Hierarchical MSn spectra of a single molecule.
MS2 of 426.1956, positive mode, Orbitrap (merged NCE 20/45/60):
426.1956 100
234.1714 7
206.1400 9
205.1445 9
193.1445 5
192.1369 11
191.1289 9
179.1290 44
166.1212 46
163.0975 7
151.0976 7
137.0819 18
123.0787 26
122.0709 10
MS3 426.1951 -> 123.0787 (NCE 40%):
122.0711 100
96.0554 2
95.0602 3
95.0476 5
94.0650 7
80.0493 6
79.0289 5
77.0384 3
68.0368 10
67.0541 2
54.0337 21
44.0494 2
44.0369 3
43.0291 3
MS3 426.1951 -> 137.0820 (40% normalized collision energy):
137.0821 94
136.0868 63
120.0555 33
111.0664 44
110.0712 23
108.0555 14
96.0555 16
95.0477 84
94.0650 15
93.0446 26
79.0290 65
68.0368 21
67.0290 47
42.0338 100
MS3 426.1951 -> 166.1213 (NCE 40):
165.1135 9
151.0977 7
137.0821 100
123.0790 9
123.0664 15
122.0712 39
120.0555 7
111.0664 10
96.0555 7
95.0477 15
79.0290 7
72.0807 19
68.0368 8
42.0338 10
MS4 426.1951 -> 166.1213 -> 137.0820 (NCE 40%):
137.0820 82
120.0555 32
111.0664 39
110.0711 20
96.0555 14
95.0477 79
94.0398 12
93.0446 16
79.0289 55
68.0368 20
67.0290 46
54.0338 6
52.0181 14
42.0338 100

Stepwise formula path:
C22H28N5O2S+ -(C16H19N2O2S)-> C6H9N3+
C22H28N5O2S+ -(C16H19NO2S)-> C6H9N4+
C22H28N5O2S+ -(C14H14NO2S)-> C8H14N4+ -(C2H5)-> C6H9N4+
1. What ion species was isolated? [M+H]+
2. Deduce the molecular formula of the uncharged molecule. C22H27N5O2S
3. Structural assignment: CCN(CC)c1ccc(N2CCN(S(=O)(=O)c3ccc4ccccc4c3)CC2)nn1
